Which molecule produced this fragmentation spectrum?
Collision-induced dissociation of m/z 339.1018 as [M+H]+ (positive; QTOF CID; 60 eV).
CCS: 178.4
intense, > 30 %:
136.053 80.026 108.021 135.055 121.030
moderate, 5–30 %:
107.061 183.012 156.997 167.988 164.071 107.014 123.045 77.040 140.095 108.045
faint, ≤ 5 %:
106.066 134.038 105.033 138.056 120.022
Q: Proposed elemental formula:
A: C15H18N2O5S
Q: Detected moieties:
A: benzene ring
Q: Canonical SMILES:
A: O=S(=O)(Cc1noc(C(C)(C)C)n1)c1ccc2c(c1)OCCO2
Q: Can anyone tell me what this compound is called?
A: 5-tert-butyl-3-[(2,3-dihydro-1,4-benzodioxine-6-sulfonyl)methyl]-1,2,4-oxadiazole
